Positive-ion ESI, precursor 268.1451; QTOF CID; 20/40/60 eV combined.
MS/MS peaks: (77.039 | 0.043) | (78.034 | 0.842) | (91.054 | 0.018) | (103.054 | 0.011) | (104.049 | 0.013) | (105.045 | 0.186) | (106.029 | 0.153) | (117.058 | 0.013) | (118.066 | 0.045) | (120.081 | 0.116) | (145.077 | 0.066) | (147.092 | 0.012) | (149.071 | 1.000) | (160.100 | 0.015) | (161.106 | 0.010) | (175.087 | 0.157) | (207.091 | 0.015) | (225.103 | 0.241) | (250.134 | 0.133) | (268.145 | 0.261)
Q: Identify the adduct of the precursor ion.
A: [M+H]+
Q: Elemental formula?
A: C16H17N3O
Q: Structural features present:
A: amide, aniline nitrogen, benzene ring, pyridine, piperazine
Q: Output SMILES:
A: O=C(c1ccccn1)N1CCN(c2ccccc2)CC1
